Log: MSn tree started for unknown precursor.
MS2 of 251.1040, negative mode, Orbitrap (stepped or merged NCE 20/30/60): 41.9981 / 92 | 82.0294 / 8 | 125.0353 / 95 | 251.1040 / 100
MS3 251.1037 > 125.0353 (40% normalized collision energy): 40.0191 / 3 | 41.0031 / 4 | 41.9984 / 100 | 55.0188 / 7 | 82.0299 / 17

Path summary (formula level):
C12H15N2O4- -(C7H10O2)-> C5H5N2O2-
adduct: [M-H]-
formula: C12H16N2O4
smiles: Cc1ncoc1C(=O)NCC(CC1CC1)C(=O)O
